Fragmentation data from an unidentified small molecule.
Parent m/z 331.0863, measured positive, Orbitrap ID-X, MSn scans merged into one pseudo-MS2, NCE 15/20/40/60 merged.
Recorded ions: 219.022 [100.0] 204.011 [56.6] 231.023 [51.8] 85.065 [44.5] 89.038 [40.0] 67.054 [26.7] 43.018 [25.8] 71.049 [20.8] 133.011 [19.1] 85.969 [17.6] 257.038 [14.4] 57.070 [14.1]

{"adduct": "[M+H]+", "formula": "C15H14N4O3S", "smiles": "O=c1cc(Sc2nnnn2CC2CCCO2)c2ccccc2o1"}
